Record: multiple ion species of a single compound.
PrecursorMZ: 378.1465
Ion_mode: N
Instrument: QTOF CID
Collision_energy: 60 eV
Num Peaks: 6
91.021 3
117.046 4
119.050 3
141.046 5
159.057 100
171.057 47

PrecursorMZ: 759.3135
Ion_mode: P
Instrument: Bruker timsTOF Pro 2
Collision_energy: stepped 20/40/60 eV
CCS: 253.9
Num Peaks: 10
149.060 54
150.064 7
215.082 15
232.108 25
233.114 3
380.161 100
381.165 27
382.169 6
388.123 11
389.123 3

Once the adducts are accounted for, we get 379.1538 from 378.1465 as [M-H]-; 379.1531 from 759.3135 as [2M+H]+.
FORMULA: C21H21N3O4
FRAGMENTS: from the [M-H]- precursor, 171.057 C10H7N2O-, 159.057 C9H7N2O-, 141.046 C9H5N2-, 117.046 C7H5N2-
SMILES: CC(NC(=O)CCCc1nc2ccccc2c(=O)[nH]1)c1ccc2c(c1)OCO2
